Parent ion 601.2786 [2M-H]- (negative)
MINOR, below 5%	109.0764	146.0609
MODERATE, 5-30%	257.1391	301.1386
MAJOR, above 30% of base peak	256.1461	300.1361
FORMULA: C16H19N3O3
SMILES: c1cnn(CCC)c1C(=O)Nc1cccc(C(C)C(=O)O)c1
INSTRUMENT: Bruker timsTOF Pro 2
COLLISION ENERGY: stepped 20/40/60 eV
CCS: 249.5
